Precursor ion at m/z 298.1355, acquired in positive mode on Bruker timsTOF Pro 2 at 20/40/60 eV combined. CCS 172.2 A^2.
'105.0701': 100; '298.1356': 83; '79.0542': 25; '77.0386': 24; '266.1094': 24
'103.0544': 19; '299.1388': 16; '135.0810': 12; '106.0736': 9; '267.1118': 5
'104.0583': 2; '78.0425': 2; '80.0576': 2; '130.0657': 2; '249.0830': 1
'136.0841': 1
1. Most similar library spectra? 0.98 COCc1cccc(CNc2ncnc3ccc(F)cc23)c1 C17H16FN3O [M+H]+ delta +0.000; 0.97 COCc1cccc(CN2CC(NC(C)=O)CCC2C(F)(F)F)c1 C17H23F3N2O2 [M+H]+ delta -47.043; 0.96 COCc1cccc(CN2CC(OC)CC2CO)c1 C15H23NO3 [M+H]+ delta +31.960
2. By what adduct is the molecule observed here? [M+H]+
3. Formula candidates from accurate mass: C17H16FN3O (+1.6 ppm), C14H17F2N3O2 (-2.2 ppm), C7H14F3N9O (+3.0 ppm), C10H13F2N9 (+6.8 ppm), C12H19N5O2S (+7.7 ppm); 27 CHNOPSFCl formulas within 10 ppm
4. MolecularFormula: C17H16FN3O
5. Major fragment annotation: 266.1094 C16H13FN3+, 135.0810 C9H11O+, 105.0701 C8H9+, 103.0544 C8H7+, 79.0542 C6H7+, 77.0386 C6H5+
6. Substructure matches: methoxy, benzene ring, pyrimidine, aryl fluoride
7. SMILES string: COCc1cccc(CNc2ncnc3c(F)cccc23)c1
